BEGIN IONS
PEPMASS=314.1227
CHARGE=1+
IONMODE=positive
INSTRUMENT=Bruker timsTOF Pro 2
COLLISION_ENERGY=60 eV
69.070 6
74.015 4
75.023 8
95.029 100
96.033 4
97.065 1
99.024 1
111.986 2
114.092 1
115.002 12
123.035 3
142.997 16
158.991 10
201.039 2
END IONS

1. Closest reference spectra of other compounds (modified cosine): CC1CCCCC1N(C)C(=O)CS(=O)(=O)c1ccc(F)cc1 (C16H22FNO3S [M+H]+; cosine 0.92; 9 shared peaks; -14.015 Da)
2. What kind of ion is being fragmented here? [M+H]+
3. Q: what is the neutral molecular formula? C15H20FNO3S
4. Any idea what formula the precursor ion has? C15H21FNO3S+
5. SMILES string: Fc1cccc(S(=O)(=O)CCCNC(=O)C2CCCC2)c1
